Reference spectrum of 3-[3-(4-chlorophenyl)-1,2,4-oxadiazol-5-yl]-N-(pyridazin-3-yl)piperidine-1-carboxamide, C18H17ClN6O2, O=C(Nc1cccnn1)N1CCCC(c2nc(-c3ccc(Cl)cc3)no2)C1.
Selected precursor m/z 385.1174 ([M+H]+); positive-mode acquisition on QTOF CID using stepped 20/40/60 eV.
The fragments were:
strong (>30%): 264.0910 [C13H15ClN3O+] 122.0359
medium (5-30%): 84.0821 [C5H10N+] 112.0767 [C6H10NO+] 179.0016 [C8H4ClN2O+]
weak (<5%): 385.1189 [C18H18ClN6O2+] 151.0063 [C7H4ClN2+] 165.0221 [C8H6ClN2+]
Collision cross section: 183.7
